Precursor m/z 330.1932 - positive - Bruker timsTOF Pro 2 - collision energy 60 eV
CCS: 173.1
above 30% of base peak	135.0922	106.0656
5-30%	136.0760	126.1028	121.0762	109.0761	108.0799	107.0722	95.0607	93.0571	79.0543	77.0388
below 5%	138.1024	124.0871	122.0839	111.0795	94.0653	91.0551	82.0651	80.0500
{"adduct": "[M+H]+", "candidate_formulas": "C12H26F3N5S (-0.5 ppm), C14H24FN5O3 (-1.2 ppm), C17H23N5O2 (+2.3 ppm), C16H27NO6 (+6.3 ppm); 27 CHNOPSFCl formulas within 10 ppm", "formula": "C17H23N5O2", "precursor_ion": "C17H24N5O2+", "fragments": "136.0760 C8H10NO+; 135.0922 C8H11N2+; 109.0761 C6H9N2+; 108.0799 C7H10N+; 107.0722 C7H9N+; 106.0656 C7H8N+; 95.0607 C5H7N2+; 77.0388 C6H5+", "diagnostic_ions": "77.0388 = phenyl", "groups": "amide, aniline nitrogen, benzene ring, pyrazole", "smiles": "CC(=O)Nc1ccc(C)c(NCC(=O)Nc2c(C)nn(C)c2C)c1"}
